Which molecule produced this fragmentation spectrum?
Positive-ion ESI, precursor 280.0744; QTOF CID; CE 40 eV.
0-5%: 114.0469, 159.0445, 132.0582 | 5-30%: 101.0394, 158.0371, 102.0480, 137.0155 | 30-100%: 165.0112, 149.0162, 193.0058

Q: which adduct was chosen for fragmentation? [M+H]+
Mass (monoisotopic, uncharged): 279.0662
Precursor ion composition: C14H15ClNO3+
Give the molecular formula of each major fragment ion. 193.0058 C10H6ClO2+, 165.0112 C9H6ClO+, 149.0162 C9H6Cl+
Determine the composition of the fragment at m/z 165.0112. C9H6ClO+
Loss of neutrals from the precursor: C4H9NO (morpholine) to 193.0058
Identify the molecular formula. C14H14ClNO3
Total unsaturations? 8
Groups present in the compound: amide, benzene ring, morpholine, aryl chloride
Common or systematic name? 4-(6-chloro-2H-chromene-3-carbonyl)morpholine
Elucidated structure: O=C(C1=Cc2cc(Cl)ccc2OC1)N1CCOCC1
